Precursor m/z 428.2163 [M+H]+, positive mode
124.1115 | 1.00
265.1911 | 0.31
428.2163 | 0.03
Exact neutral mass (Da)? 427.2083. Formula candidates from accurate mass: C21H28F3N3O3 (+1.7 ppm), C18H30ClN7O3 (-2.0 ppm), C25H31FNO2P (+3.2 ppm); 51 CHNOPSFCl formulas within 5 ppm. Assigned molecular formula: C21H28F3N3O3. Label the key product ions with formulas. 265.1911 C15H25N2O2+; 124.1115 C8H14N+. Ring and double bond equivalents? 8. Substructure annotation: amide; tertiary amine; pyridine; piperidine; trifluoromethyl. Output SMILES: C1(Oc2ccc(C(F)(F)F)cn2)CCN(C2CCN(C(=O)C3CCCO3)CC2)CC1. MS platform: Orbitrap ID-X. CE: NCE 30.
